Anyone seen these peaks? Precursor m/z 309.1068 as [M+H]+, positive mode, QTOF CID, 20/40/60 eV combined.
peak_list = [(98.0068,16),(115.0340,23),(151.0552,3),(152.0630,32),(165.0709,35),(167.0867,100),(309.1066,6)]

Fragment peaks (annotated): 167.0867 C13H11+; 165.0709 C13H9+; 115.0340 C4H7N2S+; 98.0068 C4H4NS+
What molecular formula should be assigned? C18H16N2OS
Translate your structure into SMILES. O=C(NCc1nccs1)C(c1ccccc1)c1ccccc1
